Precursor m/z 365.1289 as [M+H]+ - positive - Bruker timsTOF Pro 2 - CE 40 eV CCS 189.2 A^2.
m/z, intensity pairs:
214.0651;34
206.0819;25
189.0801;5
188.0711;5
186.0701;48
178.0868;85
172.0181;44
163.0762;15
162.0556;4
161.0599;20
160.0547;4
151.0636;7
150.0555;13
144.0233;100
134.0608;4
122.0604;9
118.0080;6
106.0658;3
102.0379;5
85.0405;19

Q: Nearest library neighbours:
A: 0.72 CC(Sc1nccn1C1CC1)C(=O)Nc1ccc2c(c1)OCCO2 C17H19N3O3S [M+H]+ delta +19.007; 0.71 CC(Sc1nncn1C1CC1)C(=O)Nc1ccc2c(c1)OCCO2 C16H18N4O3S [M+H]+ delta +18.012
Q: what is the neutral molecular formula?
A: C16H20N4O4S
Q: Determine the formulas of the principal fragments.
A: 206.0819 C11H12NO3+, 186.0701 C7H12N3OS+, 178.0868 C10H12NO2+, 161.0599 C10H9O2+, 144.0233 C4H6N3OS+
Q: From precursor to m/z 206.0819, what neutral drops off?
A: C5H9N3OS
Q: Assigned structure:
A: CCCn1c(O)nnc1SC(C)C(=O)Nc1ccc2c(c1)OCCO2
